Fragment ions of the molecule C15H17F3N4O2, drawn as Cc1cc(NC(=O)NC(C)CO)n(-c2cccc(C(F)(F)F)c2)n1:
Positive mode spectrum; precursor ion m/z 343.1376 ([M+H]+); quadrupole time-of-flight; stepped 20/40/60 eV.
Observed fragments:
• mass=76.0766;height=0.04
• mass=131.0626;height=0.03
• mass=132.0686;height=0.18
• mass=145.0265;height=0.04
• mass=154.0466;height=0.03
• mass=161.0459;height=0.05
• mass=174.0531;height=0.12
• mass=181.0579;height=0.17
• mass=198.0530;height=0.04
• mass=199.0490;height=0.04
• mass=201.0641;height=0.10
• mass=205.0577;height=0.03
• mass=242.0907;height=1.00
• mass=268.0699;height=0.92
• mass=343.1384;height=0.22
